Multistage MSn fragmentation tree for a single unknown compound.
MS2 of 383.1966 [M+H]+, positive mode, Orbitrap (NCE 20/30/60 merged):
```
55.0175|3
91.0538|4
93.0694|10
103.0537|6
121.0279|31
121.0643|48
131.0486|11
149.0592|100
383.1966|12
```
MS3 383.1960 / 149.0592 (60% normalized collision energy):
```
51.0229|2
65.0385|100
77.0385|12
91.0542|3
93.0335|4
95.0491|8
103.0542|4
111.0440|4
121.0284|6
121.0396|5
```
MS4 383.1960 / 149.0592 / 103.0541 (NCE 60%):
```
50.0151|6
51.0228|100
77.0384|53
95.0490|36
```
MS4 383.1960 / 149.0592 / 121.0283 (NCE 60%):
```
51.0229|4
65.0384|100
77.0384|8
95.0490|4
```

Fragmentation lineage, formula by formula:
C22H27N2O4+, minus C13H18N2O2 gives C9H9O2+, minus CH2O2 gives C8H7+
C22H27N2O4+, minus C13H18N2O2 gives C9H9O2+, minus C2H4 gives C7H5O2+
Q: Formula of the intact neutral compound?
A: C22H26N2O4
Q: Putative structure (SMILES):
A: CCOc1ccc(N2CC(CNC(=O)c3ccccc3OCC)CC2=O)cc1
